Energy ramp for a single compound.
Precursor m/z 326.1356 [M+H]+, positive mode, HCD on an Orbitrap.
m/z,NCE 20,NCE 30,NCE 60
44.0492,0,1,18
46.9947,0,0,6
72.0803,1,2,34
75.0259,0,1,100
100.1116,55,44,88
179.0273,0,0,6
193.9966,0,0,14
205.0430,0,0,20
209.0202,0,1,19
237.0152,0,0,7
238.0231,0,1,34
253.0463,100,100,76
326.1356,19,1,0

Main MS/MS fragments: 253.0463 C11H13N2OS2+; 238.0231 C10H10N2OS2+; 209.0202 C9H9N2S2+; 205.0430 C10H9N2OS+; 193.9966 C8H6N2S2+; 100.1116 C6H14N+; 72.0803 C4H10N+; 44.0492 C2H6N+. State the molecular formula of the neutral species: C15H23N3OS2. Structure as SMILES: CCN(CC)CCOc1nc(SC)nc2sc(C)c(C)c12.
